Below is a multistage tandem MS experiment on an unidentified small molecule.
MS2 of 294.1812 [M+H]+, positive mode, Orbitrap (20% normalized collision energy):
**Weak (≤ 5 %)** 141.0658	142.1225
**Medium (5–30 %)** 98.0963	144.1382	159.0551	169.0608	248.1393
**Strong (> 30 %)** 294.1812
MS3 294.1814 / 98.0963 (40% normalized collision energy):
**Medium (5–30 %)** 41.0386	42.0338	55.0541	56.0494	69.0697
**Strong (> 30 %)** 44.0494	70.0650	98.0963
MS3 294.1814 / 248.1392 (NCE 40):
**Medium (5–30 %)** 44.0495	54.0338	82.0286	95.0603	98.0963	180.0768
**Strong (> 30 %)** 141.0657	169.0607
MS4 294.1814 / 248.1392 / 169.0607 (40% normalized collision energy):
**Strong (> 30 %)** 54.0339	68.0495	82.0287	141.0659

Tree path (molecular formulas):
C15H24N3O3+, minus C9H12N2O3 gives C6H12N+
C15H24N3O3+, minus C2H6O gives C13H18N3O2+
formula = C15H23N3O3
smiles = CCOCC1CCCN(C(=O)c2nc(C)c(C)[nH]c2=O)C1
